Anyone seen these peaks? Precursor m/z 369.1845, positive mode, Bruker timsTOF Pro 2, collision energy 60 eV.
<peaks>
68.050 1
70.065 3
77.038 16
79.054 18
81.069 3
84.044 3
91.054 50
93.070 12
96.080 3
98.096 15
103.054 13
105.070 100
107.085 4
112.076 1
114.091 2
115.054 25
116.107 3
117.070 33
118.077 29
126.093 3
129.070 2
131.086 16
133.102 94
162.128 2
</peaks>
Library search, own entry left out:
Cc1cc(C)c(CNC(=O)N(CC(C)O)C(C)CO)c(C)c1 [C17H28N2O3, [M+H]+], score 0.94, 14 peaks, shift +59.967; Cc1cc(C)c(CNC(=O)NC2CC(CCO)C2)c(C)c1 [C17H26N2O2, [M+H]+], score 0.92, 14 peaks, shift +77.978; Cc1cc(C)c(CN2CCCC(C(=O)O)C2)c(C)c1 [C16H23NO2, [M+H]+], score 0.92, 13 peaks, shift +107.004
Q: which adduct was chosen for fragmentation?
[M+H]+
Possible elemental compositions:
C18H28N2O4S (+0.7 ppm), C18H25F5O2 (-0.7 ppm), C18H26ClFN4O (-1.9 ppm), C17H31F2O2PS (+5.9 ppm); 64 CHNOPSFCl formulas within 10 ppm
Determine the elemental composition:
C18H28N2O4S
Determine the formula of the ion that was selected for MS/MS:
C18H29N2O4S+
Label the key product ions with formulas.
133.102 C10H13+; 131.086 C10H11+; 118.077 C9H10+; 117.070 C9H9+; 115.054 C9H7+; 98.096 C6H12N+; 79.054 C6H7+; 77.038 C6H5+
Identify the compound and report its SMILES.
Cc1cc(C)c(C)c(S(=O)(=O)NCC(=O)N2CC(C)OC(C)C2)c1C
